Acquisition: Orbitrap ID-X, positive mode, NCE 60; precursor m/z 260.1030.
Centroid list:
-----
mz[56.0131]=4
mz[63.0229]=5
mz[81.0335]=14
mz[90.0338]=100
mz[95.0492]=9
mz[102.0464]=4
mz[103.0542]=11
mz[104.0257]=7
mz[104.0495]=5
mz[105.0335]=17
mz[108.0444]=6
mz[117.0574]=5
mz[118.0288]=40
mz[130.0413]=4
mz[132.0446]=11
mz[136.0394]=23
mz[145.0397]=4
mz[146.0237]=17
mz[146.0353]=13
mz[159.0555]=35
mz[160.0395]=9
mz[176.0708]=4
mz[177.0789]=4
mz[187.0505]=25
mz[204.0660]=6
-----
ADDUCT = [M+H]+
FRAGMENTS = 187.0505 C10H7N2O2+; 159.0555 C9H7N2O+; 118.0288 C7H4NO+; 105.0335 C7H5O+; 90.0338 C6H4N+
DIAGNOSTIC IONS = 105.0335 = benzoyl
FORMULA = C13H13N3O3
RDBE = 9
SMILES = Cc1nnc(-c2cccc(C(=O)N3CC(O)C3)c2)o1
